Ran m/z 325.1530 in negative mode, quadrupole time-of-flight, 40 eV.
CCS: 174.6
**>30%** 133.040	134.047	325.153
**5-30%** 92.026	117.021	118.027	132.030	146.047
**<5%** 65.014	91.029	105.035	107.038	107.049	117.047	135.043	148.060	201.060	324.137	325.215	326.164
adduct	[M-H]-
neutral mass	326.1604
precursor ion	C15H17N8O-
fragments	148.060 C6H6N5-; 146.047 C6H4N5-; 134.047 C5H4N5-; 133.040 C7H5N2O-; 132.030 C5H2N5-
formula	C15H18N8O
rdbe	11
groups	lactam, aniline nitrogen, pyrazole, pyrimidine
smiles	CN1C(=O)CC(CNc2ncnc3[nH]ncc23)C1c1cnn(C)c1
